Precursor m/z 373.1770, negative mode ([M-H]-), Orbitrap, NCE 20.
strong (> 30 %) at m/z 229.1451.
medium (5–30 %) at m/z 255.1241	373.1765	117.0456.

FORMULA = C21H22N6O
PRECURSOR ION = C21H21N6O-
RDBE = 14
SMILES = c1cc(NC(=O)NC2CCN(C)C(c3nc4ccccc4[nH]3)C2)ccc1C#N
NAME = Glasdegib
